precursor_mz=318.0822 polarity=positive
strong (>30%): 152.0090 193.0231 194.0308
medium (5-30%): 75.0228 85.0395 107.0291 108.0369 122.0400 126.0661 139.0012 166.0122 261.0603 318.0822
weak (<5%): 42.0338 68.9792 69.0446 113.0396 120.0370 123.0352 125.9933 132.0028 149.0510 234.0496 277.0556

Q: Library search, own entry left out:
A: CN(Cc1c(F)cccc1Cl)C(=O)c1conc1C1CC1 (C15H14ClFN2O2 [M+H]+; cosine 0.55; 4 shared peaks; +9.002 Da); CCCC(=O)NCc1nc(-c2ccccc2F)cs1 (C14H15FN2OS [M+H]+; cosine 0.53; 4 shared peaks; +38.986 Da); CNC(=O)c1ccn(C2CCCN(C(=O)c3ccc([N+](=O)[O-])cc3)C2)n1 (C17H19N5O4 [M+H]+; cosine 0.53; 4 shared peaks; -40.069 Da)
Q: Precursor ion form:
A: [M+H]+
Q: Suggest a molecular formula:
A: C14H12FN5OS
Q: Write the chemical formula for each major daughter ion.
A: 194.0308 C9H7FN2S+; 193.0231 C9H6FN2S+; 126.0661 C5H8N3O+
Q: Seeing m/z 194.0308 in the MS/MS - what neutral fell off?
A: C5H6N3O
Q: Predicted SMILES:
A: CC(=NNc1nc(-c2ccc(F)cc2)cs1)c1nonc1C
Q: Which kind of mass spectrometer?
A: Orbitrap ID-X, MSn scans merged into one pseudo-MS2
Q: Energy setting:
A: stepped or merged NCE 20/30/40/60
